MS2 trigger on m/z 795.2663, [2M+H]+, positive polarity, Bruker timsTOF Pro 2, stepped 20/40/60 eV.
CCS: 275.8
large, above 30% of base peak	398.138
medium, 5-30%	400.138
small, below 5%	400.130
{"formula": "C20H20ClN5O2", "fragments": "398.138 C20H21ClN5O2+"}
